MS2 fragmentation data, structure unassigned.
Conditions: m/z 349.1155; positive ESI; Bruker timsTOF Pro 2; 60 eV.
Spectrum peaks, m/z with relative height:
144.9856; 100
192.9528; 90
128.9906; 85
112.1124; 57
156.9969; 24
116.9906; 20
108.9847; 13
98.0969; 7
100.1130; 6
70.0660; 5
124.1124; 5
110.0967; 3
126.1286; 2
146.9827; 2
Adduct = [M+H]+
Neutral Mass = 348.1075
Precursor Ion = C15H23ClFN2O2S+
Fragments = 192.9528 C6H3ClFO2S+, 128.9906 C6H3ClF+, 112.1124 C7H14N+, 100.1130 C6H14N+, 98.0969 C6H12N+
Formula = C15H22ClFN2O2S
Rdbe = 5
Groups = tertiary amine; sulfonamide; benzene ring; piperidine; aryl fluoride; aryl chloride
Smiles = CC1CCN(CCCNS(=O)(=O)c2ccc(Cl)cc2F)CC1
